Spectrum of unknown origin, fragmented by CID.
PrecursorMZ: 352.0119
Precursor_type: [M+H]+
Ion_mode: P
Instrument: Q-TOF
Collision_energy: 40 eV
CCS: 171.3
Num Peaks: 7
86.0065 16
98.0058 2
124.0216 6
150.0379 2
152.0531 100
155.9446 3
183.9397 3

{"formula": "C14H14BrN3OS", "smiles": "O=C(NC1(c2nccs2)CCCC1)c1ccc(Br)cn1"}
